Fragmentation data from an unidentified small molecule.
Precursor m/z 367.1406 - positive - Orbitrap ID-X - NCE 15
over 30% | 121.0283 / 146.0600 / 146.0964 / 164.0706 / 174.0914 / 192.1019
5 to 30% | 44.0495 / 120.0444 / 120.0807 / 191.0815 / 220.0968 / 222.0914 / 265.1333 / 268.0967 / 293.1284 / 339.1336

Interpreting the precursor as [M+H]+ gives M = 367.1406 - 1.0073, i.e. 366.1333 Da.
How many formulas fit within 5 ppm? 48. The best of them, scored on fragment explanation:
C10H20FN8O4P +1.1 ppm, 100%
C19H18N4O4 +1.4 ppm, 100%
C14H19ClN8O2 +3.8 ppm, 93%
C13H19N8O3P +4.2 ppm, 97%
Tied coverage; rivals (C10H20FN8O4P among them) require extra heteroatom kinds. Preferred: C19H18N4O4, +1.4 ppm, RDBE 13.
My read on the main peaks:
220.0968 C12H14NO3+, loss of C7H5N3O
192.1019 C11H14NO2+, loss of C8H5N3O2
174.0914 C11H12NO+, loss of C8H7N3O3
164.0706 C9H10NO2+, loss of C10H9N3O2
146.0964 C10H12N+, loss of C9H7N3O4
146.0600 C9H8NO+, loss of C10H11N3O3
120.0807 C8H10N+, loss of C11H9N3O4; phenylalanine immonium
Everything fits CC(C(=O)NC(Cc1ccccc1)C(=O)O)n1nnc2ccccc2c1=O, a C19H18N4O4 molecule.
